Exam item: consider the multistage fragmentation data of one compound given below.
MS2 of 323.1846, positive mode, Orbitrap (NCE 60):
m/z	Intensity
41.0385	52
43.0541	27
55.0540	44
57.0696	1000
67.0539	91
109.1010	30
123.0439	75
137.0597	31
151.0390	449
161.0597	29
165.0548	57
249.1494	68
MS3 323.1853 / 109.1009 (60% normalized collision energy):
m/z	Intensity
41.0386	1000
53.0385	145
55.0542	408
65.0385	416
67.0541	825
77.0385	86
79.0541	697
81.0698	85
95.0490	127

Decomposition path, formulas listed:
C18H27O5+, minus C10H14O5 gives C8H13+
Q: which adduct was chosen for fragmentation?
[M+H]+
Deduce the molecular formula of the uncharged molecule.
C18H26O5
Structural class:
Carbonyl compounds
Annotation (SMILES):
CCCCCCCC(=O)c1c(O)cc(O)cc1CC(=O)OCC
Molecule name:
Cytosporone b
Which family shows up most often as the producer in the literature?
Diaporthaceae
